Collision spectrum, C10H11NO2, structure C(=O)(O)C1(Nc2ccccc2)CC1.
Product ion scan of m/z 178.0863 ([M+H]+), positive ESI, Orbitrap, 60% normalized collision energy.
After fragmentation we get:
77.0382 15 C6H5+
79.0538 9 C6H7+
86.0032 14
91.0538 13
93.0569 13 C6H7N+
95.0487 42
105.0695 12
115.0538 22 C9H7+
117.0569 100 C8H7N+
130.0648 75 C9H8N+
131.0725 27 C9H9N+
132.0804 24 C9H10N+
